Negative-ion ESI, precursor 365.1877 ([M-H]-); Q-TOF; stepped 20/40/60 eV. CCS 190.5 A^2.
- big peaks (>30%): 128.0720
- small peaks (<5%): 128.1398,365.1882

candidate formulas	C15H26N8OS (-0.1 ppm), C16H32Cl2N4O (-0.9 ppm), C22H26N2O3 (+1.7 ppm), C14H31ClN6OS (-5.1 ppm), C12H30N8OS2 (-9.3 ppm); 51 CHNOPSFCl formulas within 10 ppm
formula	C22H26N2O3
precursor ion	C22H25N2O3-
fragments	128.0720 C6H10NO2-
smiles	O=C(O)C1CCN(C(=O)NCCC(c2ccccc2)c2ccccc2)CC1
name	1-[(3,3-diphenylpropyl)carbamoyl]piperidine-4-carboxylic acid
